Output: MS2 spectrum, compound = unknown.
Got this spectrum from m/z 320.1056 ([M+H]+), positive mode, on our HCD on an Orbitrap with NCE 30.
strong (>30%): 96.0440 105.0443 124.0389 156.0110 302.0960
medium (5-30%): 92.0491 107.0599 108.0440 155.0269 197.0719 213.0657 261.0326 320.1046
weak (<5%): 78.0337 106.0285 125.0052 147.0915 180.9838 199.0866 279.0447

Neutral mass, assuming [M+H]+: 320.1056 - 1.0073 = 319.0983 Da.
Neutral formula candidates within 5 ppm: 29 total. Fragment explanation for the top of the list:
C10H18ClN7OS +0.4 ppm, 89%
C13H19FNO5P -0.5 ppm, 73%
C9H18N7O2PS +0.9 ppm, 87%
C15H17N3O3S -2.3 ppm, 94%
C15H14FN3O4 +4.7 ppm, 82%
Most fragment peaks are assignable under C15H17N3O3S, so it is kept (-2.3 ppm, RDBE 9).
Explaining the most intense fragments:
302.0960 C15H16N3O2S+, loss of water (H2O)
261.0326 C12H9N2O3S+, loss of C3H9N
156.0110 C6H6NO2S+, loss of C9H12N2O
155.0269 C6H7N2OS+, loss of C9H11NO2
125.0052 C6H5OS+, loss of C9H13N3O2
108.0440 C6H6NO+, loss of C9H12N2O2S
106.0285 C6H4NO+, loss of C9H14N2O2S
105.0443 C6H5N2+, loss of C9H13NO3S
92.0491 C6H6N+, loss of C9H12N2O3S
Likely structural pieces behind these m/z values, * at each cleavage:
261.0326 *S(=O)(=O)c1ccc(NC(=O)c2ccccn2)cc1
108.0440 *C(=O)c1ccccn1
106.0285 *C(=O)c1ccccn1
92.0491 *Nc1ccc(*)cc1
ID: CC(C)NS(=O)(=O)c1ccc(NC(=O)c2ccccn2)cc1  FORMULA: C15H17N3O3S
